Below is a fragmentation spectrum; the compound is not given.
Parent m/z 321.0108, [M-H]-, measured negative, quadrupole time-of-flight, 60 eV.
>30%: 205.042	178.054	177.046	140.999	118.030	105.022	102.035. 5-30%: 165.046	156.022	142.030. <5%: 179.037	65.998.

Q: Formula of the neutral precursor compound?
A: C14H11ClN2O3S
Q: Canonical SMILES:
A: COc1ccc(Cl)c(NS(=O)(=O)c2ccc(C#N)cc2)c1
Q: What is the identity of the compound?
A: N-(2-chloro-5-methoxyphenyl)-4-cyanobenzene-1-sulfonamide
